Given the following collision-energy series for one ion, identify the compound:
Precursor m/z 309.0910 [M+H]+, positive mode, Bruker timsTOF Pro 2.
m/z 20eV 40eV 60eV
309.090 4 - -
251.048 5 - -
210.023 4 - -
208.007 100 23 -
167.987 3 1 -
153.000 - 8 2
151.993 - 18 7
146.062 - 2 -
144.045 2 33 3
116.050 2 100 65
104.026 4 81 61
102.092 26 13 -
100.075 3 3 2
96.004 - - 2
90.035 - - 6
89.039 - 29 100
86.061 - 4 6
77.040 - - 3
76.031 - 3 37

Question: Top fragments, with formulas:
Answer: 208.007 C9H6NO3S+, 151.993 C7H4O2S+, 144.045 C9H6NO+, 116.050 C8H6N+, 102.092 C5H12NO+, 76.031 C6H4+
Question: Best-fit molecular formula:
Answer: C14H16N2O4S
Question: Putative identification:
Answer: (3R)-3-methyl-4-[2-(1,2-oxazol-5-yl)benzenesulfonyl]morpholine
Question: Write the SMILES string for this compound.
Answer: CC1COCCN1S(=O)(=O)c1ccccc1-c1ccno1
